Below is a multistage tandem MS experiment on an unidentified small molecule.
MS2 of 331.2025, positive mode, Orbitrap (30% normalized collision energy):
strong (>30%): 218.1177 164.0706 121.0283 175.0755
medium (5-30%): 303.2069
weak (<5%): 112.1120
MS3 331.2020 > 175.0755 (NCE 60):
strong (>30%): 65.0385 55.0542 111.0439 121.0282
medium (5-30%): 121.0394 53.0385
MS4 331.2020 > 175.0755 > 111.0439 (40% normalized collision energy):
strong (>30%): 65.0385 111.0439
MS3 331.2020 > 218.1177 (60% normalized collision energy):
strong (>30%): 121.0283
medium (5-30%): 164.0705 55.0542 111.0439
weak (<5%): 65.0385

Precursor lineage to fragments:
C19H27N2O3+ -(C8H16N2O)-> C11H11O2+
C19H27N2O3+ -(C6H11NO)-> C13H16NO2+
Question: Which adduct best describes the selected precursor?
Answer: [M+H]+
Question: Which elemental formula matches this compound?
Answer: C19H26N2O3
Question: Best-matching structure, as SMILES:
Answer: O=C1NCCN(C(=O)c2ccc(OCC3CC3)cc2)C1CC(C)C
